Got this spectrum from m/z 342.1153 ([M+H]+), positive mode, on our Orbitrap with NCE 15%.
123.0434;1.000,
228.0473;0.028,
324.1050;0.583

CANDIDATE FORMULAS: C20H12FN5 (+1.0 ppm), C13H20N5O2PS (+1.4 ppm), C19H19NO3S (-1.6 ppm), C16H17F2NO5 (+1.6 ppm); 36 CHNOPSFCl formulas within 5 ppm
FORMULA: C19H19NO3S
FRAGMENTS: 324.1050 C19H18NO2S+, 123.0434 C7H7O2+
RDBE: 11
SMILES: Cc1cc(C(=O)NCC(O)c2ccc(-c3ccsc3)cc2)c(C)o1
